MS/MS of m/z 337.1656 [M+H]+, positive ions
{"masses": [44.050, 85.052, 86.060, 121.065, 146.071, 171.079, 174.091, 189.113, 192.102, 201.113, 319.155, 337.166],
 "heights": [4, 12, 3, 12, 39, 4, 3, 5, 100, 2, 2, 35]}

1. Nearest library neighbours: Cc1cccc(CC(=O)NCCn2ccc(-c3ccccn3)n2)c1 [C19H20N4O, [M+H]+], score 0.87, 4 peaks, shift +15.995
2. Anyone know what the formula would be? C19H20N4O2
3. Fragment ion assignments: 192.102 C11H14NO2+, 189.113 C10H13N4+, 171.079 C10H9N3+, 146.071 C8H8N3+, 121.065 C8H9O+, 85.052 C4H7NO+, 44.050 C2H6N+
4. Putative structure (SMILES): c1cccc(C)c1OCC(=O)NCCn1ccc(-c2ccccn2)n1
5. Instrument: Orbitrap ID-X
6. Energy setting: 30% (normalized)
